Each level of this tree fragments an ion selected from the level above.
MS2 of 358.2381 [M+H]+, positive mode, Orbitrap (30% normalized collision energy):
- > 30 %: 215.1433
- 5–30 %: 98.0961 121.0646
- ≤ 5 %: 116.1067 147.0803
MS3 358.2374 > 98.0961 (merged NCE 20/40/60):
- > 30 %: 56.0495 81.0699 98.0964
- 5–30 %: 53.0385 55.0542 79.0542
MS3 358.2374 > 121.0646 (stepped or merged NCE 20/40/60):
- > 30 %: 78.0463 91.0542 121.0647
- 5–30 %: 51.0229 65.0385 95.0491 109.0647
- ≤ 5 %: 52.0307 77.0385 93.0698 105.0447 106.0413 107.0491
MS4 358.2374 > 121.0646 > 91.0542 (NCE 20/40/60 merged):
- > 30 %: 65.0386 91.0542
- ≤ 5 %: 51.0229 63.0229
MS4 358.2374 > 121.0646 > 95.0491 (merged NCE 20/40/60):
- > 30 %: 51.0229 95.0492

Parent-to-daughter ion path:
C22H32NO3+ -(C16H20O3)-> C6H12N+
C22H32NO3+ -(C14H23NO2)-> C8H9O+ -(CH2O)-> C7H7+
C22H32NO3+ -(C14H23NO2)-> C8H9O+ -(C2H2)-> C6H7O+
1. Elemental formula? C22H31NO3
2. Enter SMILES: COc1cccc(CC2(C(=O)NC3CCCCC3O)CC3CCC2C3)c1
